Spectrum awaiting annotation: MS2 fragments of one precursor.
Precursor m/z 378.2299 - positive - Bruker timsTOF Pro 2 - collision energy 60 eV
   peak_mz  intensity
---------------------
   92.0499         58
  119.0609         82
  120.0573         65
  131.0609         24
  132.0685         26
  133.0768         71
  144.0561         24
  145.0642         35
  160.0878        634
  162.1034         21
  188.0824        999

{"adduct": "[M+H]+", "formula": "C22H27N5O", "smiles": "c1c(C(=O)NCC(C)N2CCc3ccccc3C2)c(C)nc2c1c(C)nn2C", "name": "1,3,6-trimethyl-N-[2-(1,2,3,4-tetrahydroisoquinolin-2-yl)propyl]-1H-pyrazolo[3,4-b]pyridine-5-carboxamide"}
